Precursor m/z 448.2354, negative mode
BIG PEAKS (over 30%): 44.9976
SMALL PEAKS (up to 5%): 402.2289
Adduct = [M+HCOO]-
Formula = C24H29N5O
Smiles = Cc1ccc(-c2cc3c(N4CCCC(C(=O)NCC5CC5)C4)nccn3n2)c(C)c1
Name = N-(cyclopropylmethyl)-1-[2-(2,4-dimethylphenyl)pyrazolo[1,5-a]pyrazin-4-yl]piperidine-3-carboxamide
Instrument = Orbitrap ID-X
Collision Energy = NCE 15
